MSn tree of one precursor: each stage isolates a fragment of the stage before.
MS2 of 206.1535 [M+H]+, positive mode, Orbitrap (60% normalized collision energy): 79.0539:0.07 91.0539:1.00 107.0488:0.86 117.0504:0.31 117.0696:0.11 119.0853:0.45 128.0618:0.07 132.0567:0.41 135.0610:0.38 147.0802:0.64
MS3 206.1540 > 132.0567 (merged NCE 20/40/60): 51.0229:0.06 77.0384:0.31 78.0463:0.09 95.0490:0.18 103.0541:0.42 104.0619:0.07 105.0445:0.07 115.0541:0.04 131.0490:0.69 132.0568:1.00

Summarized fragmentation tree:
C13H20NO+ -(C4H12N)-> C9H8O+
formula: C13H19NO
smiles: Oc1cccc2c1CCC(NCCC)C2
